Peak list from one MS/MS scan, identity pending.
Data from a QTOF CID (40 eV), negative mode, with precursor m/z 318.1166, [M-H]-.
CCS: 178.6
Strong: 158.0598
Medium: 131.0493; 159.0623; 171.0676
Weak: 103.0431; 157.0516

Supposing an [M-H]- ion, M works out to 318.1166 + 1.0073 = 319.1239 Da.
The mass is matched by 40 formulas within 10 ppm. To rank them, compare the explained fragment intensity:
C18H14FN5 +1.7 ppm, 100%
C15H15F2N5O -1.8 ppm, 100%
C17H18FNO4 +5.9 ppm, 100%
C15H18FN5S -8.8 ppm, 100%
Tie-break: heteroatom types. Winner C18H14FN5 (+1.7 ppm, RDBE 14); runner-up C15H15F2N5O needs more element kinds.
Fragment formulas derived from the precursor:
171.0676 C9H7N4-, loss of C9H6FN
158.0598 C8H6N4-, loss of C10H7FN
Cleavage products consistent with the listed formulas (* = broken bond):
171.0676 *CNc1cccc(-c2nnc[nH]2)c1
158.0598 *Nc1cccc(-c2nnc[nH]2)c1
ID: Fc1cc(CNc2cccc(-c3nnc[nH]3)c2)c2ncccc2c1  FORMULA: C18H14FN5
